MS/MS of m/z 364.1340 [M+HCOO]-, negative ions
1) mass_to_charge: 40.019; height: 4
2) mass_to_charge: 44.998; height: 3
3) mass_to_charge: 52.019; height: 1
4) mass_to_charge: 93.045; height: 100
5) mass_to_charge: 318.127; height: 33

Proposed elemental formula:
C16H21N3O2S
Annotated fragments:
318.127 C16H20N3O2S-; 93.045 C5H5N2-; 40.019 C2H2N-
Groups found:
sulfonamide, benzene ring, imidazole
Structure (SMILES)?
CC(C)(C)c1ccc(S(=O)(=O)N2CCc3nc[nH]c3C2)cc1
Instrument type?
Orbitrap ID-X, MSn scans merged into one pseudo-MS2
Collision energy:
NCE 15/20/40/60 merged
